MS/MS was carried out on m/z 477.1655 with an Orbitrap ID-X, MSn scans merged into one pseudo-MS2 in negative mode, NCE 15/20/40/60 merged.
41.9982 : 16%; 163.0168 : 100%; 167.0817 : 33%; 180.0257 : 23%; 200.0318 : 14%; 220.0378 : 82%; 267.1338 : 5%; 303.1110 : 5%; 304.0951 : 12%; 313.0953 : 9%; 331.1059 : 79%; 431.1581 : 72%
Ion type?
[M+HCOO]-
What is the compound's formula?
C20H24F4N2O4
Assign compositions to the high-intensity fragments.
431.1581 C20H23F4N2O4-, 41.9982 CNO-
What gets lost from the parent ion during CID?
CH2O2 (formic acid from the adduct) to 431.1581
Any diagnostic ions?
41.9982 = cyanate
Compute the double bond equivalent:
8
Propose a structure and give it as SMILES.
CC(C)(C)OC(=O)N1CCC(C(=O)NCC(=O)c2ccc(F)c(C(F)(F)F)c2)CC1
